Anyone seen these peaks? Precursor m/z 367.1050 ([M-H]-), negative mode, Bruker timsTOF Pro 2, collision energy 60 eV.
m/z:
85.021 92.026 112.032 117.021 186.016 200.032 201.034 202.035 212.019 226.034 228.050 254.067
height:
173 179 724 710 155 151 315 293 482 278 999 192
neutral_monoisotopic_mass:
368.1121
What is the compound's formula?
C14H12F4N8
Report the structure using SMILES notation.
Fc1cnc(N2CCN(c3nc(C(F)(F)F)nc4[nH]cnc34)CC2)nc1
